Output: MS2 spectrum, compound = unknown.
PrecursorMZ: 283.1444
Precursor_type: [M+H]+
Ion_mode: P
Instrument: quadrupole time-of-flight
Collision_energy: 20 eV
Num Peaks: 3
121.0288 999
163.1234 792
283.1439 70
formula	C17H18N2O2
smiles	O=C(c1ccc(O)cc1)N1CCN(c2ccccc2)CC1
